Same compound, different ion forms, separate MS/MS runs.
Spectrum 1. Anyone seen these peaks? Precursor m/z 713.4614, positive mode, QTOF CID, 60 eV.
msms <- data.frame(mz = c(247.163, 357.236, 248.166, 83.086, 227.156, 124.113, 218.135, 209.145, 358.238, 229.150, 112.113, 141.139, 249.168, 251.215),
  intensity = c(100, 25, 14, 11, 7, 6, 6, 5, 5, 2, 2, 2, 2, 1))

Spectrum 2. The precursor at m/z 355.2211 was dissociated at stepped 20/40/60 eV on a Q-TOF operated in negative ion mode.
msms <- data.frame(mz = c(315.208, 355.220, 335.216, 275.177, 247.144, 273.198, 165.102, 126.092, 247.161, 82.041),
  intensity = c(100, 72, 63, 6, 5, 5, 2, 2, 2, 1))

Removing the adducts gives 356.2271 from 713.4614 as [2M+H]+; 356.2284 from 355.2211 as [M-H]-.
{"formula": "C19H30F2N2O2", "fragments": "from the [2M+H]+ precursor, 247.163 C12H21F2N2O+, 218.135 C11H18F2NO+, 209.145 C12H18FN2+, 124.113 C8H14N+, 83.086 C6H11+", "smiles": "CC(C(=O)N1CCC(C2(NC(=O)CC(C)(F)F)CC2)CC1)C1CCC1"}
